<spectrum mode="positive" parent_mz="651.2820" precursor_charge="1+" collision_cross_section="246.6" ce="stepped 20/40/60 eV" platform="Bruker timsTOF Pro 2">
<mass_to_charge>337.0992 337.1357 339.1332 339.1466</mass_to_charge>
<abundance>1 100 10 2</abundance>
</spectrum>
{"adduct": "[2M+Na]+", "formula": "C18H22N2OS"}
